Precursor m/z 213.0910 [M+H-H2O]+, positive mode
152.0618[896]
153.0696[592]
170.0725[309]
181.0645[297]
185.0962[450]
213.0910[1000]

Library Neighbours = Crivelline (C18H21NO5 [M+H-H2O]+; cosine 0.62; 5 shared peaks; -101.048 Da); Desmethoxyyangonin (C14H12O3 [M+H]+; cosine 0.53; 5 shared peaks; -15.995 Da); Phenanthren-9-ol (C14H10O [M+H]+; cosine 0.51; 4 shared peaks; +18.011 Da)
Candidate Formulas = C14H14O3 (0.0 ppm), C12H16F2S (+0.9 ppm), C9H17F3OS (-4.1 ppm); 9 CHNOPSFCl formulas within 5 ppm
Formula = C14H14O3
Fragments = 185.0962 C13H13O+; 181.0645 C13H9O+; 170.0725 C12H10O+; 153.0696 C12H9+; 152.0618 C12H8+
Class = Kavalactones
Np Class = Shikimates and Phenylpropanoids / Styrylpyrones
Smiles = COC1=CC(=O)OC(C=Cc2ccccc2)C1
Name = Kawain
Instrument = Orbitrap ID-X
Collision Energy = merged NCE 20/30/60
